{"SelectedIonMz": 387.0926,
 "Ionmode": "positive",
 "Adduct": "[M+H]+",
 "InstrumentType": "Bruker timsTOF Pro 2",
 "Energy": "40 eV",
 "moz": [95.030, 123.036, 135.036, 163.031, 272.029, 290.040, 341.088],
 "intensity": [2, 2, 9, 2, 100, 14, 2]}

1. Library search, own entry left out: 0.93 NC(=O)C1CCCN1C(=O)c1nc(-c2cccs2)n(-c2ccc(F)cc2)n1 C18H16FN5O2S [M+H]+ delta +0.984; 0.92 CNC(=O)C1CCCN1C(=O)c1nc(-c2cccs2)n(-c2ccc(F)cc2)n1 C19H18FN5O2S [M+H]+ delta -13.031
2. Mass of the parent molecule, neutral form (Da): 386.0849
3. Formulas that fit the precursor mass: C18H15FN4O3S (+1.1 ppm), C11H23F4N2O2PS2 (-5.6 ppm), C21H17F2O3P (-7.8 ppm); 184 CHNOPSFCl formulas within 10 ppm
4. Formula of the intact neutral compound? C18H15FN4O3S
5. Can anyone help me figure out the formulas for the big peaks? 272.029 C13H7FN3OS+
6. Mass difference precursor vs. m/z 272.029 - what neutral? C5H9NO2
7. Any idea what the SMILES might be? O=C(O)C1CCCN1C(=O)c1nc(-c2cccs2)n(-c2ccc(F)cc2)n1
